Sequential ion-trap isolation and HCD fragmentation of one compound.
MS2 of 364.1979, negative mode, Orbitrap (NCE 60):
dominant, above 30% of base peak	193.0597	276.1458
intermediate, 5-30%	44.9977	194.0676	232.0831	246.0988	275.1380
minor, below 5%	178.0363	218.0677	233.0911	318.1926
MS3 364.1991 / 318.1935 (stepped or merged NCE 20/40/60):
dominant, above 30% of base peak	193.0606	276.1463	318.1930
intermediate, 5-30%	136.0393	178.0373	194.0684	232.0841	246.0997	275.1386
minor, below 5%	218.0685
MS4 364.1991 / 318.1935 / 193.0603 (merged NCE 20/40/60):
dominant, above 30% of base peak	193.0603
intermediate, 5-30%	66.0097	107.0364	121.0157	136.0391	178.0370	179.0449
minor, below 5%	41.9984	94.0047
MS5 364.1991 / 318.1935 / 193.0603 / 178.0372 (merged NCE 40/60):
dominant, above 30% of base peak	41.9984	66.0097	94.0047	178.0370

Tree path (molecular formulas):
C17H26N5O4-, minus CH2O2 gives C16H24N5O2-, minus C9H17 gives C7H7N5O2-, minus CH3 gives C6H4N5O2-
1. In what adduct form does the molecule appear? [M+HCOO]-
2. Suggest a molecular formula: C16H25N5O2
3. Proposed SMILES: CC(C)n1c(NC2CCCCC2)nc2c1c(=O)n(C)c(=O)n2C
